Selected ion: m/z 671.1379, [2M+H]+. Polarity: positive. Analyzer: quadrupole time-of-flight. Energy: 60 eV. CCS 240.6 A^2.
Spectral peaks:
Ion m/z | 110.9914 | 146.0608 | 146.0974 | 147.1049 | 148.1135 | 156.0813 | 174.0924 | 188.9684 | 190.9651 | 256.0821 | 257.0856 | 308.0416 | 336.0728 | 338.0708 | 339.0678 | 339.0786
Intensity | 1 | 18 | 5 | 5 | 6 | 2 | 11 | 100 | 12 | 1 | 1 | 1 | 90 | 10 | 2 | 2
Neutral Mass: 335.0650
Precursor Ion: C32H35N2O6S4+
Fragments: 336.0728 C16H18NO3S2+; 188.9684 C6H5O3S2+; 146.0608 C9H8NO+
Formula: C16H17NO3S2
Rdbe: 9
Groups: amide; benzene ring; thiophene
Smiles: Cc1ccc2c(c1)N(C(=O)c1csc(S(C)(=O)=O)c1)CCC2
Name: 1-(5-methanesulfonylthiophene-3-carbonyl)-7-methyl-1,2,3,4-tetrahydroquinoline
